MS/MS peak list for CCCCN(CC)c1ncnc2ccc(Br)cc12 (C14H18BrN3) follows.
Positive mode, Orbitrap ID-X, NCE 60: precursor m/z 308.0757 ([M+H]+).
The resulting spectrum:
41.0386 (23, C3H5+), 46.0651 (21, C2H8N+), 57.0698 (31, C4H9+), 145.0635 (33), 196.9707 (51), 206.9553 (234, C8H4BrN2+), 208.9710 (47, C8H6BrN2+), 222.9867 (30), 223.9819 (999, C8H7BrN3+), 235.9818 (44, C9H7BrN3+), 249.9975 (49, C10H9BrN3+), 252.0130 (548, C10H11BrN3+), 264.0133 (24, C11H11BrN3+), 308.0752 (40, C14H19BrN3+)
